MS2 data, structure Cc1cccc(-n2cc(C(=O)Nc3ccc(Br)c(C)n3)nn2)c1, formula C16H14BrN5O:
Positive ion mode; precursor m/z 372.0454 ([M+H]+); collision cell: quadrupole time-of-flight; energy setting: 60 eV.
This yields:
dominant [over 30%]: 107.0733 120.0812 130.0654 106.0654. intermediate [5 to 30%]: 91.0544 [C7H7+] 142.9493 169.9600 [C6H5BrN+] 146.0841.
CCS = 183.2
